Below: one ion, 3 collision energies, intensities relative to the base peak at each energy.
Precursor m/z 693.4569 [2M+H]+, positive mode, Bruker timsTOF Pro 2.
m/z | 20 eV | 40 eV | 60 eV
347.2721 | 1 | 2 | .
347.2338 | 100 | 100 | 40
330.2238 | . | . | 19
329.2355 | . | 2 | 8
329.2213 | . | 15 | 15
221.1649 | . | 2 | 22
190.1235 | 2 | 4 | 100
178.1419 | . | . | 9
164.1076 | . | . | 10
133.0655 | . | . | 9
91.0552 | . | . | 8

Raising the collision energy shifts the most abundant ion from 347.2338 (C20H31N2O3+) to 190.1235 (C12H16NO+).
1. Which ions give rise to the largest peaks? 347.2338 C20H31N2O3+, 329.2213 C20H29N2O2+, 221.1649 C13H21N2O+, 190.1235 C12H16NO+
2. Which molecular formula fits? C20H30N2O3
3. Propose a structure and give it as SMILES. CN(CC1OCCN(C)C1c1ccccc1)C(=O)C1CCC(O)CC1
